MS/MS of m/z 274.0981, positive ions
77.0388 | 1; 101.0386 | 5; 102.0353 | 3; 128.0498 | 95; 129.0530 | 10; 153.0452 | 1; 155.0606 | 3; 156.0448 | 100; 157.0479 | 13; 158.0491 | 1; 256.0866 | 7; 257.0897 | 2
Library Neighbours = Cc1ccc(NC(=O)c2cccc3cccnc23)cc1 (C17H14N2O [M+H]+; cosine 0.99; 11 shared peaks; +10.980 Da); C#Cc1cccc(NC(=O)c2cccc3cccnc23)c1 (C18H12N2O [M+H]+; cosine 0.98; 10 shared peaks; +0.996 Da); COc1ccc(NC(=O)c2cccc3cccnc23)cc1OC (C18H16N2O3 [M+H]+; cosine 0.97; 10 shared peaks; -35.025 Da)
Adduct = [M+H]+
Candidate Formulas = C14H12FN3O2 (-1.9 ppm), C17H11N3O (+2.2 ppm), C11H13F2N3O3 (-6.1 ppm); 26 CHNOPSFCl formulas within 10 ppm
Formula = C17H11N3O
Smiles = N#Cc1cccc(NC(=O)c2cccc3cccnc23)c1
Name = N-(3-cyanophenyl)quinoline-8-carboxamide
Instrument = Bruker timsTOF Pro 2
Collision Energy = 40 eV
Ccs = 167.9
